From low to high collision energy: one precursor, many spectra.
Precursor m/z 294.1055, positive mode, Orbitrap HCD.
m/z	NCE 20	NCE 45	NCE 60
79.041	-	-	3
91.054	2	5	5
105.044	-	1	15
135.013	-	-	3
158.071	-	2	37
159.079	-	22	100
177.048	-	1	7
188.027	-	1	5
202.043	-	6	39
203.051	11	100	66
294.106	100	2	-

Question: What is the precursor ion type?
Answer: [M+H]+
Question: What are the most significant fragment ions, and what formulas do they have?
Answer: 203.051 C10H9N3S+; 202.043 C10H8N3S+; 158.071 C9H8N3+
Question: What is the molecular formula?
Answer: C17H15N3S
Question: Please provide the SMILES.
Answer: Cc1cc(SCc2ccccc2)nc(-c2cccnc2)n1
